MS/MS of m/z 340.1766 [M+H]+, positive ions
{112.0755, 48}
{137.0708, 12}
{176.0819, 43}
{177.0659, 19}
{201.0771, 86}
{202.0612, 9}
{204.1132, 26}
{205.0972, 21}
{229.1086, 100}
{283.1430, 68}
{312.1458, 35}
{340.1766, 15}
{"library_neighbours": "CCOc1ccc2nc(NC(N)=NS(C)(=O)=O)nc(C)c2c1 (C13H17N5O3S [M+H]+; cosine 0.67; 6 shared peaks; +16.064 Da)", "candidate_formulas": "C18H21N5O2 (-0.6 ppm), C13H21F4N5O (+3.2 ppm), C17H25NO6 (+3.3 ppm), C15H22FN5O3 (-4.0 ppm); 16 CHNOPSFCl formulas within 5 ppm", "formula": "C18H21N5O2", "fragments": "312.1458 C16H18N5O2+; 204.1132 C11H14N3O+; 176.0819 C9H10N3O+", "name": "2-[(6-ethoxy-4-methylquinazolin-2-yl)amino]-5-ethyl-6-methylpyrimidin-4(1H)-one", "smiles": "c1(Nc2nc(=O)c(CC)c(C)[nH]2)nc(C)c2cc(OCC)ccc2n1", "instrument": "Orbitrap ID-X", "collision_energy": "NCE 60%"}
